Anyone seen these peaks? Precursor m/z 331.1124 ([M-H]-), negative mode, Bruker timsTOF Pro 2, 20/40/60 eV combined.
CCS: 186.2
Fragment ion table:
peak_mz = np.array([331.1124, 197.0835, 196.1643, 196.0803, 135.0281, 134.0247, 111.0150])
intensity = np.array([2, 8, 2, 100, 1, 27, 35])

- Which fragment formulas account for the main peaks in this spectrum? 196.0803 C10H14NOS-, 134.0247 C7H4NO2-, 111.0150 C5H5NS-
- Assign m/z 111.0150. C5H5NS-
- Based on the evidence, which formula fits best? C17H20N2O3S
- Anyone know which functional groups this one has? amide, phenol, benzene ring, thiophene
- Structure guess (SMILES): CC(C)(C)C(=O)Nc1cc(C)c(C(=O)Nc2ccccc2O)s1
- Name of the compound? 5-(2,2-dimethylpropanamido)-N-(2-hydroxyphenyl)-3-methylthiophene-2-carboxamide
